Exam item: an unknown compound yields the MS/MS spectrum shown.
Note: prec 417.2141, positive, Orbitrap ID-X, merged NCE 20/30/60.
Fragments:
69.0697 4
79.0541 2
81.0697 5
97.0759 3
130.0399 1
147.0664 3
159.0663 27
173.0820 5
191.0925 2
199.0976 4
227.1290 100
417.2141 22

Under [M+H]+, neutral M equals 417.2141 - 1.0073 = 416.2068 Da.
Elemental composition C22H24N8O (-1.2 ppm, RDBE 15), picked from 52 formulas within 5 ppm.
The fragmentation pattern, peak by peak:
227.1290 C13H15N4+, loss of C9H10N4O
199.0976 C11H11N4+, loss of C11H14N4O
173.0820 C9H9N4+, loss of C13H16N4O
159.0663 C8H7N4+, loss of C14H18N4O
81.0697 C6H9+, loss of C16H16N8O
Product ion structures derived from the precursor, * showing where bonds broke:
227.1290 *CC1CCN(c2ncnc3cnccc23)CC1
199.0976 *CCN(CC*)c1ncnc2cnccc12
173.0820 *c1cc(-n2nc(C)cc2C)ncn1
Pretty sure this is n1(-c2cc(OCC3CCN(c4ncnc5cnccc45)CC3)ncn2)nc(C)cc1C - formula checks out as C22H24N8O.
